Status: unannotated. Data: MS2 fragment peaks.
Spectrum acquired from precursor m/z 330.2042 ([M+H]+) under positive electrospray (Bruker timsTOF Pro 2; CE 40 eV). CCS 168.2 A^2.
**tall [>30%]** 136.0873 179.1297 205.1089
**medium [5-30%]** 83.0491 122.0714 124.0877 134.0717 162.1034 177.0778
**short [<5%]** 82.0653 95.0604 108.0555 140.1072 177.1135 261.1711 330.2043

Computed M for [M+H]+: 330.2042 - 1.0073 = 329.1969
Filtering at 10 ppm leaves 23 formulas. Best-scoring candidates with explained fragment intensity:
C18H26F3NO +0.8 ppm, 99%
C16H23N7O +1.6 ppm, 100%
C15H27N3O5 +5.6 ppm, 89%
C20H27NO3 -6.6 ppm, 99%
On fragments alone C16H23N7O and C20H27NO3 are a draw. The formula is C16H23N7O (+1.6 ppm, RDBE 9).
So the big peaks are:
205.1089 C10H13N4O+, loss of C6H11N3
179.1297 C9H15N4+, loss of C7H9N3O
162.1034 C9H12N3+, loss of C7H12N4O
136.0873 C7H10N3+, loss of C9H14N4O
134.0717 C7H8N3+, loss of C9H16N4O
122.0714 C6H8N3+, loss of C10H16N4O
83.0491 C5H7O+, loss of C11H17N7
Fragment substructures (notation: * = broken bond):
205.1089 *C(=O)N1CCCN(c2cccnn2)CC1
179.1297 *N1CCCN(c2cccnn2)CC1
162.1034 *CCCN(CC*)c1cccnn1
122.0714 *C(C(C)C)n1cncn1
Match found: C16H23N7O / CC(C)C(C(=O)N1CCCN(c2cccnn2)CC1)n1cncn1
